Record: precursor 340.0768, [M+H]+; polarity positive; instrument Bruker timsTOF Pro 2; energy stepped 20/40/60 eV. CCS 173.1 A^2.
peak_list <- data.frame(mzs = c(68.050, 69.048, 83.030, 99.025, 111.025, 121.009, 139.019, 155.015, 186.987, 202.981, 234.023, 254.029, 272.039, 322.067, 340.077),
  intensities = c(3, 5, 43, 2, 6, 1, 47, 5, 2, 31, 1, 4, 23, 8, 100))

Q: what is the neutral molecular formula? C14H14FN3O4S
Translate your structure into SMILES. O=S(=O)(c1cc(C(=O)O)ccc1F)N1CCC(n2cccn2)C1
